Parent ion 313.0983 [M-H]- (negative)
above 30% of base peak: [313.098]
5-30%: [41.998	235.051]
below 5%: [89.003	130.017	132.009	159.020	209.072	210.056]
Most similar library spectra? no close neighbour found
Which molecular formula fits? C20H14N2O2
Functional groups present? amide, benzene ring
Proposed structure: O=C(Nc1ccc2nc(-c3ccccc3)oc2c1)c1ccccc1
Which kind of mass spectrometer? Orbitrap ID-X, MSn scans merged into one pseudo-MS2
Which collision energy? stepped or merged NCE 20/40/60
